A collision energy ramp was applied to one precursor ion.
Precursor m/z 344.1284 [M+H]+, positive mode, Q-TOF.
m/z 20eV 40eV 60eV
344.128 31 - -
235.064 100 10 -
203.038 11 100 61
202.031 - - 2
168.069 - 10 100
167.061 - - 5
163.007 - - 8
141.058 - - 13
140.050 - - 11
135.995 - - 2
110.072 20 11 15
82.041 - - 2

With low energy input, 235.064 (C12H12ClN2O+) is the prominent product ion; with high energy input, 168.069 (C11H8N2+) is.
Q: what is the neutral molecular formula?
C17H18ClN5O
Structure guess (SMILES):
COC1CC(c2nnc3n2CCC3)N(c2ccc(C#N)c(Cl)c2)C1
